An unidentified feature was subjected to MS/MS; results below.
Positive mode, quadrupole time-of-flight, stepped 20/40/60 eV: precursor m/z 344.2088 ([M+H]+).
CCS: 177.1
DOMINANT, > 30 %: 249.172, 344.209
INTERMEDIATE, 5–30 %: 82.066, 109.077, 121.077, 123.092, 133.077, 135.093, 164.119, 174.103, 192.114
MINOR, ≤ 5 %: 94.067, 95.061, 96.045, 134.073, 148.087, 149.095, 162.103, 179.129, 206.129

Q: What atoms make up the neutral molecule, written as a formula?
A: C18H25N5O2
Q: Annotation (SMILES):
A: CN1CC(NC(=O)CCCOc2cccnc2)C(c2cncn2C)C1
